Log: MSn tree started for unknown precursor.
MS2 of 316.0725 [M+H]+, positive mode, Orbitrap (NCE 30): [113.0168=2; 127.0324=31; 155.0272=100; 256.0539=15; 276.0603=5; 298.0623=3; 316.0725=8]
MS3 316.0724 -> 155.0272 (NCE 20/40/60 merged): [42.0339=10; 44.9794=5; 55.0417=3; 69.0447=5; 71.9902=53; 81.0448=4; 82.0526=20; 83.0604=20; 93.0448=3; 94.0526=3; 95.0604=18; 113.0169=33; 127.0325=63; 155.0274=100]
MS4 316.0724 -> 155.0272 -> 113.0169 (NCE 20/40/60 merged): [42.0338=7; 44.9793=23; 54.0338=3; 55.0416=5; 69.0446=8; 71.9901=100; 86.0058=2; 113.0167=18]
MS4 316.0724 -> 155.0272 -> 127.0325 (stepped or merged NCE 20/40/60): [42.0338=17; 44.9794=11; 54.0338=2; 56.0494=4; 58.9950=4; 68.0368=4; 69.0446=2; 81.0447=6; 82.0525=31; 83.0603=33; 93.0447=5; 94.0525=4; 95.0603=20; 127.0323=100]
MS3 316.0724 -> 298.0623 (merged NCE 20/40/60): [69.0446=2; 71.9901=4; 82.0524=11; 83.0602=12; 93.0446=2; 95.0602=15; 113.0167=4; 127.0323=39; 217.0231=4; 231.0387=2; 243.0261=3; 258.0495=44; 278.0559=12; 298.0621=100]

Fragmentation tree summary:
C13H13F3N3OS+ -(C7H6F3N)-> C6H7N2OS+ -(C2H2O)-> C4H5N2S+
C13H13F3N3OS+ -(C7H6F3N)-> C6H7N2OS+ -(CO)-> C5H7N2S+
C13H13F3N3OS+ -(H2O)-> C13H11F3N3S+
1. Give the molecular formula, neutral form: C13H12F3N3OS
2. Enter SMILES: Cn1ccnc1SCC(=O)Nc1ccccc1C(F)(F)F
